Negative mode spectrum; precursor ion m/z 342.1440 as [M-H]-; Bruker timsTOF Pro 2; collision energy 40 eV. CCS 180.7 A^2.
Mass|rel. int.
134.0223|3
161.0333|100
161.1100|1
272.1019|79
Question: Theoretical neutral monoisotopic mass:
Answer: 343.1508
Question: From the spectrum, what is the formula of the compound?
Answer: C16H20F3N3O2
Question: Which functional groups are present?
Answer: amide, pyridine, piperidine, trifluoromethyl
Question: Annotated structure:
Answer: CCCC(=O)N1CCCCC1C(=O)Nc1cc(C(F)(F)F)ccn1
